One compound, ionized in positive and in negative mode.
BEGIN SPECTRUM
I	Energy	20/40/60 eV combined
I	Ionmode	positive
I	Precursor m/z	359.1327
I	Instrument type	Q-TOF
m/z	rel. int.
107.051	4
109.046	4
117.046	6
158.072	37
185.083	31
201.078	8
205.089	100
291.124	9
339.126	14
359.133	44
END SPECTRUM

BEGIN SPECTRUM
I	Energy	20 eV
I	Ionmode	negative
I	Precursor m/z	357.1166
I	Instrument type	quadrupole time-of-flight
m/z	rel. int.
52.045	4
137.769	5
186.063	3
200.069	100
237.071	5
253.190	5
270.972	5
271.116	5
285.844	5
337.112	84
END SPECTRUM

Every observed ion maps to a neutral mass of 358.1254 from 359.1327 as [M+H]+; 358.1239 from 357.1166 as [M-H]-.
Which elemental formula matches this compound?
C18H16F2N4O2
For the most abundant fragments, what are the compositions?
from the [M+H]+ precursor, 339.126 C18H16FN4O2+; 291.124 C17H15N4O+
Molecular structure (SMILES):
Cc1nc(-c2cccc(NC(=O)Cc3ccccc3OC(F)F)c2)n[nH]1
Identified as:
2-[2-(difluoromethoxy)phenyl]-N-[3-(5-methyl-1H-1,2,4-triazol-3-yl)phenyl]acetamide
